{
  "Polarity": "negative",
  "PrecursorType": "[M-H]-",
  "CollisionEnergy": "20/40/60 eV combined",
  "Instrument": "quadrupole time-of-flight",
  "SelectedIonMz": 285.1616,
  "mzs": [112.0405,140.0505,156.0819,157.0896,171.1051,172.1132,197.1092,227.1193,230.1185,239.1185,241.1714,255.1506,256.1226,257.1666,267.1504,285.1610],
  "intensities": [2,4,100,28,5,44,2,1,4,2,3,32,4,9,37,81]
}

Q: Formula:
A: C17H22N2O2
Q: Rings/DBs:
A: 8
Q: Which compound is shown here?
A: 5-tert-butyl-N-[(2R)-1-hydroxybut-3-en-2-yl]-1H-indole-2-carboxamide
Q: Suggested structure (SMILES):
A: c1(C(=O)NC(C=C)CO)cc2cc(C(C)(C)C)ccc2[nH]1
